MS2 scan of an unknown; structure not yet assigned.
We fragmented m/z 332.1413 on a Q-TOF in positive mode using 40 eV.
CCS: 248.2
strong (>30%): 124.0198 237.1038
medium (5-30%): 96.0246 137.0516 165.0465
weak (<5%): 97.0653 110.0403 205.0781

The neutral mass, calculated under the [M+H]+ assumption, is 332.1413 - 1.0073 = 331.1340 Da.
Within 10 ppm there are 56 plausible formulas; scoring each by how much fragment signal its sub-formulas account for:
C10H18FN9OS +0.4 ppm, 100%
C14H19F2N3O4 -1.0 ppm, 100%
C17H18FN3O3 +2.4 ppm, 100%
C17H21N3O2S -4.3 ppm, 100%
C10H15F2N9O2 +7.1 ppm, 100%
Coverage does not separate C17H18FN3O3 from C14H19F2N3O4; the formula is C17H18FN3O3 (+2.4 ppm, RDBE 10).
Assign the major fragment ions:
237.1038 C12H14FN2O2+, loss of C5H5NO
165.0465 C8H6FN2O+, loss of C9H13NO2
137.0516 C7H6FN2+, loss of C10H13NO3
124.0198 C6H3FNO+, loss of C11H16N2O2
96.0246 C5H3FN+, loss of C12H16N2O3
This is 3-fluoro-5-[(2S,4R)-4-methoxy-2-[(pyridin-3-yloxy)methyl]pyrrolidine-1-carbonyl]pyridine (C17H18FN3O3): COC1CC(COc2cccnc2)N(C(=O)c2cncc(F)c2)C1
